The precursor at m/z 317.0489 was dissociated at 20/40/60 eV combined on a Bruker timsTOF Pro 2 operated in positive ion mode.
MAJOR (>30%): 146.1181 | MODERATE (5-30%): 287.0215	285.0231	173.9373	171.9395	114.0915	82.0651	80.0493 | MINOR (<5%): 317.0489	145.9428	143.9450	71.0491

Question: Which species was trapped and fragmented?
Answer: [M+H]+
Question: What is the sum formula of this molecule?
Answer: C12H17BrN2O3
Question: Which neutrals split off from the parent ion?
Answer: CH4O (methanol) to 285.0231
Question: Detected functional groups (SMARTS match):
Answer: amide; methoxy; pyrrolidine; aryl bromide
Question: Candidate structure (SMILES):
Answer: O(C)CC1CC(OC)CN1C(=O)c1cc(Br)c[nH]1
